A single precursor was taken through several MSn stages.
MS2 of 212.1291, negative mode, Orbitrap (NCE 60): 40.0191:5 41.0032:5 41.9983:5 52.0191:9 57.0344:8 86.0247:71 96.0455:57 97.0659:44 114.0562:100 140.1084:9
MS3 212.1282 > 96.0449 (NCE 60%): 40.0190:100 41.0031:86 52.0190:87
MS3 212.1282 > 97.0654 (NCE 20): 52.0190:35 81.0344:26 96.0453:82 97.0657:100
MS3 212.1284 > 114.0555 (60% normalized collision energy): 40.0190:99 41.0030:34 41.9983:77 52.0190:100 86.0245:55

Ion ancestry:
C11H18NO3- -(C6H12O2)-> C5H6NO-
C11H18NO3- -(C5H9NO2)-> C6H9O-
C11H18NO3- -(C6H10O)-> C5H8NO2-
- Which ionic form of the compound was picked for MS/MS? [M-H]-
- What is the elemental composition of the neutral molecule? C11H19NO3
- Structure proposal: CC(C)(C)CC(=O)NC1(C(=O)O)CCC1
